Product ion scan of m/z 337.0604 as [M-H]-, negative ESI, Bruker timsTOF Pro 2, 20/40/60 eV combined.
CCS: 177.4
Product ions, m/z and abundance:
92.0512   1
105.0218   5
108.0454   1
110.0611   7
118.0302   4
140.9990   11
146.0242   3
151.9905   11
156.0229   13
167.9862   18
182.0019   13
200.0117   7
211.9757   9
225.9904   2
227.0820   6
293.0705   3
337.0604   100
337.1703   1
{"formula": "C15H15ClN2O5", "smiles": "COc1cc(NC(=O)Cc2c(C)noc2C)c(Cl)cc1C(=O)O"}
